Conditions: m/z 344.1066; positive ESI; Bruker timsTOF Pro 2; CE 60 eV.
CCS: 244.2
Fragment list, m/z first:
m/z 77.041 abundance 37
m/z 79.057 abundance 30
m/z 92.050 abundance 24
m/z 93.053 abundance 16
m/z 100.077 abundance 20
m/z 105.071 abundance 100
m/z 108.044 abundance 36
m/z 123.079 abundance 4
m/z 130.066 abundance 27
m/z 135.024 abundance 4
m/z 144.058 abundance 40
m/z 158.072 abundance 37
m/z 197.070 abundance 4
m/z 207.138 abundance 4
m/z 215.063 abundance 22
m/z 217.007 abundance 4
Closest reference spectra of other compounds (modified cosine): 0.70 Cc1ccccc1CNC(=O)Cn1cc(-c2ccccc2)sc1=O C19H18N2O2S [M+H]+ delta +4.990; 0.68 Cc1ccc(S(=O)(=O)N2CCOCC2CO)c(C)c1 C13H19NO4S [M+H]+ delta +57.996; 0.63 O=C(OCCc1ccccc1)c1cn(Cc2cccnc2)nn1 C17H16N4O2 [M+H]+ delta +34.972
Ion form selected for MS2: [M+H]+
Theoretical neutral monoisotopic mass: 343.0991
Suggest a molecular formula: C17H17N3O3S
Formula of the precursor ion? C17H18N3O3S+
Major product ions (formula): 130.066 C9H8N+, 92.050 C6H6N+
What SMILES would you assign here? c1cc(CC#N)ccc1NS(=O)(=O)c1ccc(NC(=O)CC)cc1
